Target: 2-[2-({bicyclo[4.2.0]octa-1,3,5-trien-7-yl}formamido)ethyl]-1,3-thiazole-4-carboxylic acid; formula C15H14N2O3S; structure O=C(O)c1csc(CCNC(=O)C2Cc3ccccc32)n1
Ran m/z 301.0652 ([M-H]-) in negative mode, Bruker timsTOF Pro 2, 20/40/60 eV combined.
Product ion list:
86.007 10 C3H4NS-
127.033 53 C5H7N2S-
144.045 3 C9H6NO-
146.061 5 C9H8NO-
166.020 3 C7H6N2OS-
170.061 7
187.087 3
198.093 5
199.088 4
215.065 7 C12H11N2S-
216.049 9
223.089 5
229.044 4
229.081 29 C13H13N2S-
257.076 100 C14H13N2OS-
301.065 5 C15H13N2O3S-
Ion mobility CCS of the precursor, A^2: 172.2
